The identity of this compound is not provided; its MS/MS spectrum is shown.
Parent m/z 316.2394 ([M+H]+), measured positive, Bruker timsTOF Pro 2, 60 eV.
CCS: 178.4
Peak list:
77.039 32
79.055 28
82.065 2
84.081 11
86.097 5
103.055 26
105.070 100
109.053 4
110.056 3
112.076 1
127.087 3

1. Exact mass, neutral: 315.2311
2. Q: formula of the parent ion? C19H30N3O+
3. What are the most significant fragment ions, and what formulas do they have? 105.070 C8H9+; 103.055 C8H7+; 84.081 C5H10N+; 79.055 C6H7+; 77.039 C6H5+
4. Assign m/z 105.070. C8H9+
5. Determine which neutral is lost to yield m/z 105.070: C11H21N3O
6. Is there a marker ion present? 84.081 = tetrahydropyridinium (piperidine type), 77.039 = phenyl
7. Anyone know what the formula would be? C19H29N3O
8. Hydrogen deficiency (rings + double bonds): 7
9. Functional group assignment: tertiary amine, urea, benzene ring, piperidine
10. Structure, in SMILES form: C=C(C)CN(C)C(=O)NC1CCN(C(C)c2ccccc2)CC1
